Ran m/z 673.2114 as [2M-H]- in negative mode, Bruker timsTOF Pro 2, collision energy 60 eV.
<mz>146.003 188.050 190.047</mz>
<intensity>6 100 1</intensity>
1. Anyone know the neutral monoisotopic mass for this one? 337.1096
2. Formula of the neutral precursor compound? C15H19N3O4S
3. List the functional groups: carboxylic acid; sulfonamide; benzene ring; imidazole
4. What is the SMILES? OC(=O)Cc1ccc(CNS(=O)(=O)c2cn(C(C)C)cn2)cc1
